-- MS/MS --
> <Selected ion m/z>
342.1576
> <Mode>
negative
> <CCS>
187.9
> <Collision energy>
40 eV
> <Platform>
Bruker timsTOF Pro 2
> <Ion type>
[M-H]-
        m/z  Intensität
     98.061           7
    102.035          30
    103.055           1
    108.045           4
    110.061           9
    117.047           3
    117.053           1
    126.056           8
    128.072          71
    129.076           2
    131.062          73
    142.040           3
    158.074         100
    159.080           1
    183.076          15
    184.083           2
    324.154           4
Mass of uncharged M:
343.1644
Report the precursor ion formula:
C17H20N5O3-
Give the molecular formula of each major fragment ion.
158.074 C9H8N3-, 131.062 C8H7N2-, 128.072 C6H10NO2-
What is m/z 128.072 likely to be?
C6H10NO2-
Q: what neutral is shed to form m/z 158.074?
C8H12N2O3
Elemental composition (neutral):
C17H21N5O3
RDBE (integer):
10
Q: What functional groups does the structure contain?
amide, benzene ring
Compound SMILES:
Cc1nn(-c2ccccc2)nc1C(=O)NCC1(C(N)=O)CCOCC1
